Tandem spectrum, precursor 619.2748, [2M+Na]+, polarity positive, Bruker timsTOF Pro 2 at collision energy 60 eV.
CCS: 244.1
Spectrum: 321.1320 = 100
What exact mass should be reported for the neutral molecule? 298.1430
Which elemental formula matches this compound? C16H18N4O2
